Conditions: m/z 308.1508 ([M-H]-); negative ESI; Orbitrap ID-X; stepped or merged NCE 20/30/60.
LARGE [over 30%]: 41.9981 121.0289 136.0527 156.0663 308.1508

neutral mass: 309.1576
formula: C16H23NO5
diagnostic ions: 41.9981 = cyanate
rdbe: 6
groups: amide, alcohol, methoxy, benzene ring
smiles: C(=O)(Cc1ccc(OC)c(OC)c1)NCC1(O)CCOCC1
